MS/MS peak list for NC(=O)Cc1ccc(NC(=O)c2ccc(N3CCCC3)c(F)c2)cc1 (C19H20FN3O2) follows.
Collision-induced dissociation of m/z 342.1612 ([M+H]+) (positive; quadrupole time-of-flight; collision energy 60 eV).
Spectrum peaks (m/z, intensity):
95.0301 = 12
102.0347 = 5
109.0457 = 14
110.0410 = 6
115.0551 = 6
116.0510 = 11
122.0410 = 53
135.0487 = 7
136.0564 = 10
144.0816 = 10
149.0644 = 6
150.0359 = 19
162.0722 = 5
163.0793 = 5
164.0879 = 100
192.0827 = 71
